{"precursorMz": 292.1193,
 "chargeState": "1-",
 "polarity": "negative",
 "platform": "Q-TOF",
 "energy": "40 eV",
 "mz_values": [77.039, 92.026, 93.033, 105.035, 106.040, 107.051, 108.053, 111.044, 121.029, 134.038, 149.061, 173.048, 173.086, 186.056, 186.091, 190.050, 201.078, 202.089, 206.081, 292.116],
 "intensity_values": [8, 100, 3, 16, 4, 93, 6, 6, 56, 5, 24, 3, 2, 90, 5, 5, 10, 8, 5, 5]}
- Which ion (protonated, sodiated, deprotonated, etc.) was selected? [M-H]-
- Formula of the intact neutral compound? C15H19NO5
- Write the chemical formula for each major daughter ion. 186.056 C11H8NO2-; 107.051 C7H7O-; 92.026 C6H4O-
- How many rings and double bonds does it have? 7
- Translate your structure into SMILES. COc1ccc(C(=O)NC(C)(C(=O)O)C2CC2)c(OC)c1
